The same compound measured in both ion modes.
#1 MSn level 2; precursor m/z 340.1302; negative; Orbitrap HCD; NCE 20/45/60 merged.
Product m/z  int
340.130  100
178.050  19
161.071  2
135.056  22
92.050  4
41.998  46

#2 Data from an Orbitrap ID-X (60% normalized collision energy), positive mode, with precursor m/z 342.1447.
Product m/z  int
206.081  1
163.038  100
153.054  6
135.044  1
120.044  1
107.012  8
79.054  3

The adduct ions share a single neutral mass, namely 341.1375 from 340.1302 as [M-H]-; 341.1374 from 342.1447 as [M+H]+.
1. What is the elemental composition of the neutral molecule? C18H19N3O4
2. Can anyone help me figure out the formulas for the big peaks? from the [M+H]+ precursor, 163.038 C9H7O3+; 107.012 C6H3O2+; 79.054 C6H7+
3. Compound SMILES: Cc1ccc(C(=O)NCCNC(=O)c2ccc3c(c2)OCCO3)cn1
